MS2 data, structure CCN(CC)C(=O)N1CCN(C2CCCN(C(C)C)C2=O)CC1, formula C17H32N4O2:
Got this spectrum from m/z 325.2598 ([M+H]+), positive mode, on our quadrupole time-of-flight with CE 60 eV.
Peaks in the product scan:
68.0504 [6]
70.0659 [67]
72.0451 [100]
80.0501 [10]
83.0609 [11]
84.0682 [12]
94.0660 [7]
96.0815 [10]
98.0609 [21]
100.0762 [41]
109.0766 [6]
110.0846 [13]
110.0971 [8]
112.1127 [63]
113.0713 [7]
126.0921 [15]
137.1082 [14]
139.0867 [7]
165.1021 [7]
166.0995 [6]
